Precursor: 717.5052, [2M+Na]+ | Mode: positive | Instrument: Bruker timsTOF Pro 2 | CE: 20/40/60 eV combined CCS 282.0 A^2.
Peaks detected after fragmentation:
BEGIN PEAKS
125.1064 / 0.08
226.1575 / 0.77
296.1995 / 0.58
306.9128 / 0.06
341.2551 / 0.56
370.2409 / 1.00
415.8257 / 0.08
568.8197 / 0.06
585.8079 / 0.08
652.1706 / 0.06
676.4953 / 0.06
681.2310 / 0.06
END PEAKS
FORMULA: C20H33N3O2
PRECURSOR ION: C40H66N6NaO4+
FRAGMENTS: 296.1995 C18H27NNaO+, 226.1575 C14H21NNa+, 125.1064 C7H13N2+
NAME: 2-amino-N-({2-[(2,6-dimethylmorpholin-4-yl)methyl]phenyl}methyl)-3,3-dimethylbutanamide
SMILES: CC1CN(Cc2ccccc2CNC(=O)C(N)C(C)(C)C)CC(C)O1
